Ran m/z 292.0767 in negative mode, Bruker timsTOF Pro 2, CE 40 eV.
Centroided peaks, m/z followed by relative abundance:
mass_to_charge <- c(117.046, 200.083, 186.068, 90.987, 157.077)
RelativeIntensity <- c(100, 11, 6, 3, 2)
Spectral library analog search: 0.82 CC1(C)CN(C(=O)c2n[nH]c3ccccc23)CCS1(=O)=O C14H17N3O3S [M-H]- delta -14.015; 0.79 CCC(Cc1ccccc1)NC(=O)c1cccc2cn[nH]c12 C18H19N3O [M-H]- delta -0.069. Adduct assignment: [M-H]-. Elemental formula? C13H15N3O3S. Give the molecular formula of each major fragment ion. 200.083 C11H10N3O-, 186.068 C10H8N3O-, 117.046 C7H5N2-. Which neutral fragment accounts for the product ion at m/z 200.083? C2H4O2S. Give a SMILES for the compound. CC1CN(C(=O)c2n[nH]c3ccccc23)CCS1(=O)=O.
